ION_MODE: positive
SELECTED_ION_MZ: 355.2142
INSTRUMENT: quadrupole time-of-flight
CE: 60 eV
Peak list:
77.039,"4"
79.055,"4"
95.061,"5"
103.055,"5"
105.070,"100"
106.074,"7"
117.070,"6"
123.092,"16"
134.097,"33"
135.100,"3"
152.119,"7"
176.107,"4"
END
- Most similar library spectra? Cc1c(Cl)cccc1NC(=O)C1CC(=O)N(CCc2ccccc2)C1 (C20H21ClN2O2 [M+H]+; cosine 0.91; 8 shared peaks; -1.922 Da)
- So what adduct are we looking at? [M+H]+
- Formula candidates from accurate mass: C20H26N4O2 (+3.8 ppm), C18H36Cl2O2 (-6.5 ppm), C17H27F5N2 (-7.1 ppm); 37 CHNOPSFCl formulas within 10 ppm
- Elemental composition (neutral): C20H26N4O2
- Key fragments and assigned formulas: 152.119 C8H14N3+; 134.097 C9H12N+; 123.092 C7H11N2+; 117.070 C9H9+; 105.070 C8H9+
- Output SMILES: CC(=O)N(CCc1ccccc1)CC(=O)N1CCC(c2nccn2C)C1
